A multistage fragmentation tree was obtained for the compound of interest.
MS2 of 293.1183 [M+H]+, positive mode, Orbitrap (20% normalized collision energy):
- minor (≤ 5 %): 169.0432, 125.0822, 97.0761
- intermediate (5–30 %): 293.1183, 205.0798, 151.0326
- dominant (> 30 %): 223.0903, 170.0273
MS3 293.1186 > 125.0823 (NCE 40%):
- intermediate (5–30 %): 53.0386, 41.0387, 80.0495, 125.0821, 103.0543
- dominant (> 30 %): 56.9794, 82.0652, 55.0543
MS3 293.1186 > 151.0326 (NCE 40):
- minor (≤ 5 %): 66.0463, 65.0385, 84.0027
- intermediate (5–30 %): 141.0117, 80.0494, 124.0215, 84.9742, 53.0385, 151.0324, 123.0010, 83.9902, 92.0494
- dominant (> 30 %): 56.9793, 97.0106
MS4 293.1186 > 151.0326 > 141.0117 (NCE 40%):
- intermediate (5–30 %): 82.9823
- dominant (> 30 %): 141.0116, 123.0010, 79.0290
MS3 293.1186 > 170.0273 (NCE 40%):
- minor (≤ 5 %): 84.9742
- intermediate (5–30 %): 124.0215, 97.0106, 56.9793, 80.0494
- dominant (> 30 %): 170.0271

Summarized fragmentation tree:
C12H17N6OS+ -(C7H8N2OS)-> C5H9N4+
C12H17N6OS+ -(C5H10N4O)-> C7H7N2S+
{"formula": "C12H16N6OS", "smiles": "CC(C)C(NC(=O)c1csc(C2CC2)n1)c1nn[nH]n1"}
